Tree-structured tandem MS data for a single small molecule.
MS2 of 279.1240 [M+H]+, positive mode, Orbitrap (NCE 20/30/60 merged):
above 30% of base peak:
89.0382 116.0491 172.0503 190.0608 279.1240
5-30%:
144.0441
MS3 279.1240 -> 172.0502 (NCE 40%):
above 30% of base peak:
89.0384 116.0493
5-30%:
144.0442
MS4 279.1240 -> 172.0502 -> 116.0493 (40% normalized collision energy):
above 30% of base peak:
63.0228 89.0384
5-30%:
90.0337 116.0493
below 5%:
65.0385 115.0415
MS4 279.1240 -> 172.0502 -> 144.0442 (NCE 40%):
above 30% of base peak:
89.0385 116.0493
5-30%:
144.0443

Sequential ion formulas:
C16H15N4O+ -(C7H9N)-> C9H6N3O+ -(CN2O)-> C8H6N+
C16H15N4O+ -(C7H9N)-> C9H6N3O+ -(N2)-> C9H6NO+
{"formula": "C16H14N4O", "smiles": "c1ccc(CNC(=O)c2cc(-c3ccncc3)n[nH]2)cc1"}
